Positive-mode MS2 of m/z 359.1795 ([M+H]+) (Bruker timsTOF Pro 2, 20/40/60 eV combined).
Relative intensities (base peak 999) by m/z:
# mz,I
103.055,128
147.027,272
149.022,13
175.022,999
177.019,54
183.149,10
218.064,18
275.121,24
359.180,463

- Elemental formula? C20H26N2O2S
- Best-matching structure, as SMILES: Cc1ccc2sc(C(=O)N3CCN(C4CCOCC4)CC3C)cc2c1
- Compound: (2R)-2-methyl-1-(5-methyl-1-benzothiophene-2-carbonyl)-4-(oxan-4-yl)piperazine
